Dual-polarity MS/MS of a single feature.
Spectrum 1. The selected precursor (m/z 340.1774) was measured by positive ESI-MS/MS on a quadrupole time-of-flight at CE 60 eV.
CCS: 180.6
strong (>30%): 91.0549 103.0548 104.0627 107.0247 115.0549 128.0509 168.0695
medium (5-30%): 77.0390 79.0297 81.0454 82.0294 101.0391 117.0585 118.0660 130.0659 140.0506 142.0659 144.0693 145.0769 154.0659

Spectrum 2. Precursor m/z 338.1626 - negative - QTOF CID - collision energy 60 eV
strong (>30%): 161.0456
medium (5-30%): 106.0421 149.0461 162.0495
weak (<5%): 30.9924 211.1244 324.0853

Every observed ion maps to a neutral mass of 339.1701 from 340.1774 as [M+H]+, 339.1699 from 338.1626 as [M-H]-.
{"formula": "C18H21N5O2", "fragments": "from the [M-H]- precursor, 161.0456 C7H5N4O-, 149.0461 C6H5N4O-, 106.0421 C5H4N3-", "smiles": "Cc1noc2ncnc(NCC(c3ccccc3)N3CCOCC3)c12"}
